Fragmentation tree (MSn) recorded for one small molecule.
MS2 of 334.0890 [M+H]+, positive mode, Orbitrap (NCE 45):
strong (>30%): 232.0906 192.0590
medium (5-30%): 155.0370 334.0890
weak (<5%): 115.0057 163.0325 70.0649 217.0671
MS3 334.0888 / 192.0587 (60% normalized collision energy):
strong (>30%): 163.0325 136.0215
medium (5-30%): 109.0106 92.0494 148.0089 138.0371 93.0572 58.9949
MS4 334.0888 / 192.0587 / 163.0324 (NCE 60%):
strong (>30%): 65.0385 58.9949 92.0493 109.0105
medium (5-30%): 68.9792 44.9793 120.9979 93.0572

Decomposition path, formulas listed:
C15H17ClN5S+, minus C6H7ClN2 gives C9H10N3S+, minus CH3N gives C8H7N2S+
1. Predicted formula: C15H16ClN5S
2. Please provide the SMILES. Cc1sc2ncnc(N3CC(Cn4cc(Cl)cn4)C3)c2c1C
